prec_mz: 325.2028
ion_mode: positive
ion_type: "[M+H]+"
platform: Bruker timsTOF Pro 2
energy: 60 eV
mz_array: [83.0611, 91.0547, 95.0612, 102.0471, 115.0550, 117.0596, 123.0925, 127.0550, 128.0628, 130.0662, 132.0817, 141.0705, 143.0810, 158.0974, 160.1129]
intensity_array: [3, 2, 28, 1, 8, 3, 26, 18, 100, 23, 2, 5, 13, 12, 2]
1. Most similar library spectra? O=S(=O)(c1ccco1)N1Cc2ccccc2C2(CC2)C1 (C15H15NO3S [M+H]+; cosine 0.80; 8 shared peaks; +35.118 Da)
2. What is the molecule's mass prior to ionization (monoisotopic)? 324.1950
3. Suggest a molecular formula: C19H24N4O
4. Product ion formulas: 130.0662 C9H8N+, 128.0628 C10H8+, 127.0550 C10H7+, 123.0925 C7H11N2+, 95.0612 C5H7N2+
5. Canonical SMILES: Cc1cc(CC(C)NC(=O)N2Cc3ccccc3C3(CC3)C2)n[nH]1
